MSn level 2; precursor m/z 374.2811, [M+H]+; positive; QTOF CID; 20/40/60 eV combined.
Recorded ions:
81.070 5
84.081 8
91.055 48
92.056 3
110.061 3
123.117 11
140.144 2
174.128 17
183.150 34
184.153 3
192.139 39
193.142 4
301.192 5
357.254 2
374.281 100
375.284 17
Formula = C22H35N3O2
Smiles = CC1(C)CC(NC(=O)N2CCC(OCc3ccccc3)CC2)CC(C)(C)N1
